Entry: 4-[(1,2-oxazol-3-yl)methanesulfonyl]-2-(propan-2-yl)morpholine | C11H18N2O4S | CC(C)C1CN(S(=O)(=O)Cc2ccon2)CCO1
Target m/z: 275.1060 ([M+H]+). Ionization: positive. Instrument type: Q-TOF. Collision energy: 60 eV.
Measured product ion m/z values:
{79.0507; 0.07 | 79.0563; 0.07 | 81.0707; 0.03 | 82.0297; 1.00 | 84.0444; 0.05 | 86.0605; 0.13 | 89.0390; 0.05 | 90.0011; 0.21 | 90.0041; 0.07 | 96.0436; 0.06 | 98.0973; 0.28 | 114.0919; 0.57}
Ion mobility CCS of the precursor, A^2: 157.3
